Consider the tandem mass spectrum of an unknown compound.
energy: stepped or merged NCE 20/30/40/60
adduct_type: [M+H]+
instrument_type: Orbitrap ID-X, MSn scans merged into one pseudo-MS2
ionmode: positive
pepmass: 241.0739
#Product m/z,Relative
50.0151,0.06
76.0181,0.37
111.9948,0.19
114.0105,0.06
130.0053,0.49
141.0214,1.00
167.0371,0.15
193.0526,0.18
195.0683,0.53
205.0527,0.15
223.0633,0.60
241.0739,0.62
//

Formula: C11H13ClN2O2
Name: 1-(5-chloropyridin-2-yl)piperidine-4-carboxylic acid
Smiles: O=C(O)C1CCN(c2ccc(Cl)cn2)CC1
